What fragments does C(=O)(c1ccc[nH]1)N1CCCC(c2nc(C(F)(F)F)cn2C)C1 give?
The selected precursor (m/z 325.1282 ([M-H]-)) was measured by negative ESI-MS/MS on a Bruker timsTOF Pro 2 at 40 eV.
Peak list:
91.0304 12
109.0405 100
163.0479 15
187.0491 4
188.0526 8
213.0559 2
Collision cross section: 182.5
